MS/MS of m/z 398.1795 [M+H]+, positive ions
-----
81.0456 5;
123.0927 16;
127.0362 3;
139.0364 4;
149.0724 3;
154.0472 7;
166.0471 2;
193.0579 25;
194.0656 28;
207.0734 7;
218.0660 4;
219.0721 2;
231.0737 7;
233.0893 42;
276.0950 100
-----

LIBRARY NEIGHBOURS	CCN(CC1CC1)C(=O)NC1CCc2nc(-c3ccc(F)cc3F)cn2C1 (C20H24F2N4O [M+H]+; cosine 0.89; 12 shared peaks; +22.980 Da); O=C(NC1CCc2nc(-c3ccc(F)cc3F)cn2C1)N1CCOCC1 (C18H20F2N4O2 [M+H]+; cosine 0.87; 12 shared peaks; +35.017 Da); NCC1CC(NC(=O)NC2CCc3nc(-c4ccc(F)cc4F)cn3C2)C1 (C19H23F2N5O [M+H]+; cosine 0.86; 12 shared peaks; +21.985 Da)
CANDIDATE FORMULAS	C21H21F2N5O (+2.0 ppm), C14H29FN5O3PS (+2.4 ppm), C23H27NO3S (+2.7 ppm), C16H32NO6PS (+8.6 ppm); 92 CHNOPSFCl formulas within 10 ppm
FORMULA	C21H21F2N5O
FRAGMENTS	276.0950 C14H12F2N3O+; 233.0893 C13H11F2N2+; 231.0737 C13H9F2N2+; 194.0656 C10H8F2N2+; 193.0579 C10H7F2N2+
SMILES	O=C(NC1CCc2nc(-c3ccc(F)cc3F)cn2C1)c1ncc2n1CCCC2
INSTRUMENT	Bruker timsTOF Pro 2
COLLISION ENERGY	60 eV
CCS	199.5
